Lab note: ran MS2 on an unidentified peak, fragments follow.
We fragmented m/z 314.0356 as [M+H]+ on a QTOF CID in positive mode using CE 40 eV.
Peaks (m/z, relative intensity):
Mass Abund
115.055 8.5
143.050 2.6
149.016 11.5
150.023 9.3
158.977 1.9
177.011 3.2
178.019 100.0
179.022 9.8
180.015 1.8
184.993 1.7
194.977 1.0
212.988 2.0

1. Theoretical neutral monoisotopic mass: 313.0272
2. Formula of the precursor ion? C14H14Cl2NO3+
3. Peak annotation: 177.011 C10H6ClO+; 150.023 C9H7Cl+; 149.016 C9H6Cl+; 115.055 C9H7+
4. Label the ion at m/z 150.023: C9H7Cl+
5. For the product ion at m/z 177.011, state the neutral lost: C4H8ClNO2
6. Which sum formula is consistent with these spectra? C14H13Cl2NO3
7. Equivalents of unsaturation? 8
8. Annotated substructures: carboxylic acid, amide, benzene ring, aryl chloride
9. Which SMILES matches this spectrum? O=C(NC1(C(=O)O)CC1)C1CC1c1ccc(Cl)cc1Cl
